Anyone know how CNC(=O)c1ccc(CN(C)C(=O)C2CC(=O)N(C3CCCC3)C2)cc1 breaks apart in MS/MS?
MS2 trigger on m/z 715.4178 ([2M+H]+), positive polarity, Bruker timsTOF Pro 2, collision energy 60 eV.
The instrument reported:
- 30-100%: 327.1715	259.1083	98.0972	261.1243	148.0767	358.2126
- 5-30%: 290.1507	209.1293	179.1195
- 0-5%: 120.0812	230.0817	340.2030	96.0804	272.1416
CCS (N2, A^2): 257.9
